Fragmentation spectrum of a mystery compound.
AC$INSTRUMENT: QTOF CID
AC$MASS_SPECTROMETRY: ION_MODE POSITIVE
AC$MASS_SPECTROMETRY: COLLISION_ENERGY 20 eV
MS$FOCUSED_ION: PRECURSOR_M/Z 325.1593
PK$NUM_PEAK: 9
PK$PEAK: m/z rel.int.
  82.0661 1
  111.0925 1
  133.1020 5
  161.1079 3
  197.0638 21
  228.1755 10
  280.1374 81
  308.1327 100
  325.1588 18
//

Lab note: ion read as [M+H]+, so M = 325.1593 - 1.0073 = 324.1520 Da.
39 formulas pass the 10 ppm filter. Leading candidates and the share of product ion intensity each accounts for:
C9H24N8OS2 +1.8 ppm, 91%
C14H18F2N6O +3.1 ppm, 95%
C16H24N2O3S +3.9 ppm, 99%
C10H25N6O2PS +7.1 ppm, 94%
Top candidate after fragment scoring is C16H24N2O3S at +3.9 ppm with RDBE 6.
Peak-by-peak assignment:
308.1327 C16H22NO3S+, loss of ammonia (H3N)
280.1374 C15H22NO2S+, loss of formamide (or NH3 + CO) (CH3NO)
197.0638 C10H13O2S+, loss of C6H12N2O
133.1020 C10H13+, loss of C6H12N2O3S
Putative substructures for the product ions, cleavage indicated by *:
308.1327 *C(=O)C1CN(S(=O)(=O)c2ccc(C(C)(C)C)cc2)CC1C
280.1374 *C1CN(S(=O)(=O)c2ccc(C(C)(C)C)cc2)CC1C
197.0638 *S(=O)(=O)c1ccc(C(C)(C)C)cc1
133.1020 *c1ccc(C(C)(C)C)cc1
Annotation: c1cc(C(C)(C)C)ccc1S(=O)(=O)N1CC(C)C(C(N)=O)C1, C16H24N2O3S
